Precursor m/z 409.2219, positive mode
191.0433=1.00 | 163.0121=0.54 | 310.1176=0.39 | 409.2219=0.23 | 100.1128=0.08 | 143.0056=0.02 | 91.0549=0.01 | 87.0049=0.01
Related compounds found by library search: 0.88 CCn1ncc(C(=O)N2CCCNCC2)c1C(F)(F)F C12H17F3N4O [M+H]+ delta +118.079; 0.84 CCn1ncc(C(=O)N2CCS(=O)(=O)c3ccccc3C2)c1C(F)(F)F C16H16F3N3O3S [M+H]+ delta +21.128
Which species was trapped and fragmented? [M+H]+
Which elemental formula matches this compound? C21H27F3N4O
What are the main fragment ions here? 310.1176 C15H15F3N3O+, 191.0433 C7H6F3N2O+, 163.0121 C5H2F3N2O+, 100.1128 C6H14N+
RDBE: 9
2D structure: CCn1cc(C(=O)NCC(c2ccccc2)N2CCC(C)CC2)c(C(F)(F)F)n1
Instrument: Bruker timsTOF Pro 2
CE: stepped 20/40/60 eV
Collision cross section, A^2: 199.2
